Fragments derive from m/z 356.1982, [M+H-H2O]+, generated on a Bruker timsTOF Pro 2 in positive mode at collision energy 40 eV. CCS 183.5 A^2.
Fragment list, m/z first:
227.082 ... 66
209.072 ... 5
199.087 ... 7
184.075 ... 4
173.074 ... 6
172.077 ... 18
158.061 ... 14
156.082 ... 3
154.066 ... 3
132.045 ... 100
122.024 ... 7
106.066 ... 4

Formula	C20H27N3O4
Smiles	O=C(CN1CCCCCC1=O)Nc1cccc(OCC(=O)N2CCCC2)c1
Name	N-{3-[2-oxo-2-(pyrrolidin-1-yl)ethoxy]phenyl}-2-(2-oxoazepan-1-yl)acetamide
